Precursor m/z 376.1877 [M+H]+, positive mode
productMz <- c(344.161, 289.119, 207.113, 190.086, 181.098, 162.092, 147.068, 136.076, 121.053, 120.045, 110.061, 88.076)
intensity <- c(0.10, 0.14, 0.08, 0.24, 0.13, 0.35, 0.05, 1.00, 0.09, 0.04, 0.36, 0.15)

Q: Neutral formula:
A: C19H25N3O5
Q: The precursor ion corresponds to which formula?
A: C19H26N3O5+
Q: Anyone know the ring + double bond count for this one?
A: 9
Q: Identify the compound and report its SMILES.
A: COCCN1CC(C(=O)NC2CCN(c3ccccc3OC)C2=O)CC1=O
Q: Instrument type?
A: Bruker timsTOF Pro 2
Q: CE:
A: 40 eV
Q: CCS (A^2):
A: 184.7
